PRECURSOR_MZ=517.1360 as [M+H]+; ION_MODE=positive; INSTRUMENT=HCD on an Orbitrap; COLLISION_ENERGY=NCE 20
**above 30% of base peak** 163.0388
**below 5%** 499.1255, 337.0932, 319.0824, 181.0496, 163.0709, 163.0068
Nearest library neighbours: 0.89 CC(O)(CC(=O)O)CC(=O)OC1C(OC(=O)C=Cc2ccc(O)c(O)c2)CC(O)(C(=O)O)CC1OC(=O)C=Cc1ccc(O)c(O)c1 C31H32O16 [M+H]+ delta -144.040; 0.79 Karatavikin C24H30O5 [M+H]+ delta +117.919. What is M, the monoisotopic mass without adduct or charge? 516.1268. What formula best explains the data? C25H24O12. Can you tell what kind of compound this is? Organic oxygen compounds / Organooxygen compounds. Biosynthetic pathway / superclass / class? Shikimates and Phenylpropanoids; Phenylpropanoids (C6-C3). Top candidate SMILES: O=C(C=Cc1ccc(O)c(O)c1)OC1C(O)CC(OC(=O)C=Cc2ccc(O)c(O)c2)(C(=O)O)CC1O. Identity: 1,4-Dicaffeoylquinic acid. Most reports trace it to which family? Asteraceae.
